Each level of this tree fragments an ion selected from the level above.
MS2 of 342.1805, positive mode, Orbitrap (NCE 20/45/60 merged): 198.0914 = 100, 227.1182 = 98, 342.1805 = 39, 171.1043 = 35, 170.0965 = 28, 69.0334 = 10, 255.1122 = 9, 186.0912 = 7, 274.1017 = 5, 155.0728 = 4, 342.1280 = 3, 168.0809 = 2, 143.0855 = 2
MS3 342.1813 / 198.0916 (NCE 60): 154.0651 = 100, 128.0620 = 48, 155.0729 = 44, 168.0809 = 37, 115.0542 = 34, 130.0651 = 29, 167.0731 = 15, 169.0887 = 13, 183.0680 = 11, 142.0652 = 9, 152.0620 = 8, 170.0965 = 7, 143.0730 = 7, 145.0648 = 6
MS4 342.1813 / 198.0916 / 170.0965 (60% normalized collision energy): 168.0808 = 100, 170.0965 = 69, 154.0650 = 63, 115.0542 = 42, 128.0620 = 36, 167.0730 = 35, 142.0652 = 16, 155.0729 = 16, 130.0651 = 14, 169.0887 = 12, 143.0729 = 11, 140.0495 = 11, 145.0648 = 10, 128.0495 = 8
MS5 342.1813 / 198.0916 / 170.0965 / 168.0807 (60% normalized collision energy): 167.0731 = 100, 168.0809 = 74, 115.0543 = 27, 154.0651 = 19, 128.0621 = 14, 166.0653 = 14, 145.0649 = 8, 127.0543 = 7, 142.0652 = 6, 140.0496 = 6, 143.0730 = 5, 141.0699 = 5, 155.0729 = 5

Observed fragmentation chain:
C19H24N3O3+, minus C6H12N2O2 gives C13H12NO+, minus CO gives C12H12N+, minus H2 gives C12H10N+
Ion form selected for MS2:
[M+H]+
Empirical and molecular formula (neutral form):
C19H23N3O3
Write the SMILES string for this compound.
CCc1nc2ccccc2c(C(=O)NCC(=O)N2CCOCC2)c1C
